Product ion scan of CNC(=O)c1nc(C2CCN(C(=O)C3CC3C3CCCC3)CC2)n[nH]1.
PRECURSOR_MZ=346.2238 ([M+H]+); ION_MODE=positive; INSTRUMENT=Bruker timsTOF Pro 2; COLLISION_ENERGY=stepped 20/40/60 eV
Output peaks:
strong (>30%): 210.136 346.225
medium (5-30%): 91.055 119.086 123.092 179.094
weak (<5%): 93.070 137.097
